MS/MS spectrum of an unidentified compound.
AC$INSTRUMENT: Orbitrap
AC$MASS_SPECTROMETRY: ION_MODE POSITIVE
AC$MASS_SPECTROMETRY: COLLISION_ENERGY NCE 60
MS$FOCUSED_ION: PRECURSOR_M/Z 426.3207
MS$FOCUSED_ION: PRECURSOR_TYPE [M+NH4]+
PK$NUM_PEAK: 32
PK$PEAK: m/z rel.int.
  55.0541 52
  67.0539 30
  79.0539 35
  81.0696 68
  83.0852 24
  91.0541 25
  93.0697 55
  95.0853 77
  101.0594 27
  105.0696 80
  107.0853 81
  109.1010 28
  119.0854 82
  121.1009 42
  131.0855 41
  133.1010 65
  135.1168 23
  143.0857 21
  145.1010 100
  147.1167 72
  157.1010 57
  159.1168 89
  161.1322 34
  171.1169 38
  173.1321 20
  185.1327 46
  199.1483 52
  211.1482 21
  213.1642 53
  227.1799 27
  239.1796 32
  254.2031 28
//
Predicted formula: C24H40O5
Identify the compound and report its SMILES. CC(CCC(=O)O)C1CCC2C3C(O)CC4CC(O)CCC4(C)C3CC(O)C12C
Which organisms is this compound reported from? Homo sapiens, Caenorhabditis elegans
